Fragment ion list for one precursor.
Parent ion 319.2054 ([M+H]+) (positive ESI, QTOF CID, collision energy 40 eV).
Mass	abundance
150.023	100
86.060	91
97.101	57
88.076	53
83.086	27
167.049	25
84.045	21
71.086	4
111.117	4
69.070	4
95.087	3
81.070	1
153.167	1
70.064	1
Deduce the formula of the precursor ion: C15H31N2O3S+
Which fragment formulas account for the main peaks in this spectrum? 150.023 C4H8NO3S+, 111.117 C8H15+, 97.101 C7H13+, 88.076 C4H10NO+, 86.060 C4H8NO+, 84.045 C4H6NO+, 83.086 C6H11+, 71.086 C5H11+
Which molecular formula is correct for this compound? C15H30N2O3S
How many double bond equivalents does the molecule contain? 2
What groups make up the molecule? sulfonamide, morpholine
Report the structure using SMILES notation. CCC(C)(C)C1CCC(NS(=O)(=O)N2CCOCC2)CC1
Proposed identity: N-[4-(2-methylbutan-2-yl)cyclohexyl]morpholine-4-sulfonamide
